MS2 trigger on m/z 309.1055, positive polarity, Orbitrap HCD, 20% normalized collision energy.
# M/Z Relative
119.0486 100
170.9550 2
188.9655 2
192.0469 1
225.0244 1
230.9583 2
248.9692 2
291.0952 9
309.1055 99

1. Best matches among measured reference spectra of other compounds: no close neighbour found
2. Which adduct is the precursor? [M+H]+
3. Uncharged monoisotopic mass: 308.0983
4. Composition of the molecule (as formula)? C18H16N2OS
5. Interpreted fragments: 291.0952 C18H15N2S+, 119.0486 C8H7O+
6. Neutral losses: H2O (water) to 291.0952
7. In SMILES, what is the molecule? Cc1ccc(C(=O)Nc2ncc(Cc3ccccc3)s2)cc1
